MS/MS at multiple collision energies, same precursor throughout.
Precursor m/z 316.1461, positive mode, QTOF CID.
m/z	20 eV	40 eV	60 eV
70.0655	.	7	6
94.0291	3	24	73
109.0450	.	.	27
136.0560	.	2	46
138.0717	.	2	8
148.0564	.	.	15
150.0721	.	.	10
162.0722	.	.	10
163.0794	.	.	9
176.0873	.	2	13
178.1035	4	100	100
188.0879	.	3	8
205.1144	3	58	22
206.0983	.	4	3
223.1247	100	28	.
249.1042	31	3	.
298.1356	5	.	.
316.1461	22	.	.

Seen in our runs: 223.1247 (C12H16FN2O+) tops the low-energy scan, 178.1035 (C11H13FN+) tops the high-energy scan.
1. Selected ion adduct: [M+H]+
2. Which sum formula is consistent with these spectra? C17H18FN3O2
3. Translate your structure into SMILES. Cc1cc(F)ccc1N1CCCC(NC(=O)c2ccc[nH]2)C1=O
